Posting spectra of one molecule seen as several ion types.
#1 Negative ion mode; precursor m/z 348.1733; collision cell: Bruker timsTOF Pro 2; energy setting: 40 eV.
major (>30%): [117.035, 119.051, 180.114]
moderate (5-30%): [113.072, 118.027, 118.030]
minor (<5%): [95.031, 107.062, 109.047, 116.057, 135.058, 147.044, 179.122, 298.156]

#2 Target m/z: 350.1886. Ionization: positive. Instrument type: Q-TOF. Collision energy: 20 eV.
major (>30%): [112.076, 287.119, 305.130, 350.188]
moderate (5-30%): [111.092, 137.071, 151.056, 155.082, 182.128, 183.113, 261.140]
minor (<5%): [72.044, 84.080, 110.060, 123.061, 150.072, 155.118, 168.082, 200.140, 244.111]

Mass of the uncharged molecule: 349.1806 from 348.1733 as [M-H]-, 349.1813 from 350.1886 as [M+H]+.
formula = C18H24FN3O3
fragments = from the [M-H]- precursor, 180.114 C9H14N3O-; 119.051 C8H7O-; 118.030 C7H4NO-; 117.035 C8H5O-; 113.072 C5H9N2O-
smiles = CN(C)C(=O)N1CCC(C(=O)NC2(c3ccccc3F)COC2)CC1
